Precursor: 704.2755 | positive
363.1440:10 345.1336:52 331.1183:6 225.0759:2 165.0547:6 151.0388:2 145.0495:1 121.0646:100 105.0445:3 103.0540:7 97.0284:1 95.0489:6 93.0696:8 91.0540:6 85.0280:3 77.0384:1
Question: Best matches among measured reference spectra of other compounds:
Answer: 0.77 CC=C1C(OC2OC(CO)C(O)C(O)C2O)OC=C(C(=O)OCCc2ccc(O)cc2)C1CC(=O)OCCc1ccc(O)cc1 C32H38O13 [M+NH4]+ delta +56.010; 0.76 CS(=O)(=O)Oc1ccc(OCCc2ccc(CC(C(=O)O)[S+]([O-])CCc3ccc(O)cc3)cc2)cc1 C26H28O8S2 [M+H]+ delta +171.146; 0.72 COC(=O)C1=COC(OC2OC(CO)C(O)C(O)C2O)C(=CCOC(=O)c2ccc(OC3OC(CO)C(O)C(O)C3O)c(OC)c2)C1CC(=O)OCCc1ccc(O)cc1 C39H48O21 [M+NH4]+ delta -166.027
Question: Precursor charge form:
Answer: [M+NH4]+
Question: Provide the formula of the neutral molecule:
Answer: C31H42O17
Question: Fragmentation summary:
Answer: 363.1440 C19H23O7+, 345.1336 C19H21O6+, 331.1183 C18H19O6+, 165.0547 C9H9O3+, 121.0646 C8H9O+, 103.0540 C8H7+, 95.0489 C6H7O+, 93.0696 C7H9+
Question: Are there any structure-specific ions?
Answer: 91.0540 = benzyl/tropylium
Question: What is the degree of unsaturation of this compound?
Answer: 11
Question: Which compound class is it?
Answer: Lipids and lipid-like molecules > Prenol lipids > Terpene glycosides
Question: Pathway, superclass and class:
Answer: Terpenoids > Monoterpenoids
Question: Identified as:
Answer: Excelside b
Question: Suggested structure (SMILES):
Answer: O=C(OC)C1=COC(OC2OC(COC3OC(CO)C(O)C(O)C3O)C(O)C(O)C2O)C(=CC)C1CC(=O)OCCc1ccc(O)cc1
Question: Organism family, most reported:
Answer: Oleaceae
Question: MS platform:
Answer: Orbitrap ID-X
Question: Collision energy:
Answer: NCE 15/20/60 merged
